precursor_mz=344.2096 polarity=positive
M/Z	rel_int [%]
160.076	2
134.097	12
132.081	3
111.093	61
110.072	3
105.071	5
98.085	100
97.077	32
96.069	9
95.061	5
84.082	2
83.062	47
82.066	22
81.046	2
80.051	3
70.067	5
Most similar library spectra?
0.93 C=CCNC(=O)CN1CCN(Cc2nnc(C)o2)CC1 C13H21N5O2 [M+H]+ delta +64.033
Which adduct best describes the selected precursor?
[M+H]+
Candidate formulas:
C10H27ClFN9O (+3.5 ppm), C14H31ClFN3O3 (-4.3 ppm), C18H25N5O2 (+4.4 ppm), C12H30FN5O3S (-8.8 ppm); 26 CHNOPSFCl formulas within 10 ppm
Which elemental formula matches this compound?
C18H25N5O2
Give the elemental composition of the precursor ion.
C18H26N5O2+
Assigned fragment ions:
134.097 C9H12N+, 111.093 C6H11N2+, 105.071 C8H9+, 98.085 C5H10N2+, 97.077 C5H9N2+, 96.069 C5H8N2+, 83.062 C4H7N2+, 82.066 C5H8N+
Identify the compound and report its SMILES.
C1CN(CC(=O)Nc2c(C)cccc2C)CCN1Cc1noc(C)n1
Best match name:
N-(2,6-dimethylphenyl)-2-{4-[(5-methyl-1,2,4-oxadiazol-3-yl)methyl]piperazin-1-yl}acetamide
Which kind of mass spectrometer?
Bruker timsTOF Pro 2
Which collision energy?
60 eV
